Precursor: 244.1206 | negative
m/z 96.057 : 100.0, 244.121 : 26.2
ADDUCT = [M-H]-
FORMULA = C12H15N5O
PRECURSOR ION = C12H14N5O-
SMILES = Cc1nc(C)n(CCC(=O)Nc2cccnc2)n1
INSTRUMENT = Bruker timsTOF Pro 2
COLLISION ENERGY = 20 eV
CCS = 160.2
